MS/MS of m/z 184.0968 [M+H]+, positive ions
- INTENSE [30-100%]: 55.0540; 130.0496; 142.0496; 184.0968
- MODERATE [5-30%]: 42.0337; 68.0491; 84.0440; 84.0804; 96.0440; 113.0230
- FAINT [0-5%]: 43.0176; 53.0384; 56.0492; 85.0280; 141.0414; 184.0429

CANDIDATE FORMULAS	C9H13NO3 (-0.1 ppm), C7H15F2NS (+1.1 ppm), C4H14ClN5O (+4.6 ppm)
FORMULA	C9H13NO3
GROUPS	carboxylic acid; lactam
SMILES	O=C(O)C1CC(=O)N(CC2CC2)C1
INSTRUMENT	Orbitrap ID-X
COLLISION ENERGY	NCE 20/30/45/60 merged
